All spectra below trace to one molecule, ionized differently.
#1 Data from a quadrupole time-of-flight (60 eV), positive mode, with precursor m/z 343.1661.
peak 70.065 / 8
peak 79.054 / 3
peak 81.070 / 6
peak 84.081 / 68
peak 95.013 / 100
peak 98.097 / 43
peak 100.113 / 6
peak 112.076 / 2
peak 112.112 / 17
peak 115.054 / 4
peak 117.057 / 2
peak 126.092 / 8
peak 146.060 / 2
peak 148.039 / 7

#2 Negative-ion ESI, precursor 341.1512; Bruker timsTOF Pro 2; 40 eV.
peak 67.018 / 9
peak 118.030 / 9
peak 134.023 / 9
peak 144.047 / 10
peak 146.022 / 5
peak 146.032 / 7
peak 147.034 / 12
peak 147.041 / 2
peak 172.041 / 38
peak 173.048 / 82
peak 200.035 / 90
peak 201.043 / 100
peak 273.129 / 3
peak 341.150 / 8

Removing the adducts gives 342.1588 from 343.1661 as [M+H]+, 342.1585 from 341.1512 as [M-H]-.
{"formula": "C19H22N2O4", "fragments": "from the [M+H]+ precursor, 126.092 C7H12NO+; 112.112 C7H14N+; 98.097 C6H12N+; 95.013 C5H3O2+; 84.081 C5H10N+", "smiles": "O=C(Nc1cccc(OCC(=O)N2CCCCCC2)c1)c1ccco1", "name": "N-{3-[2-(azepan-1-yl)-2-oxoethoxy]phenyl}furan-2-carboxamide"}
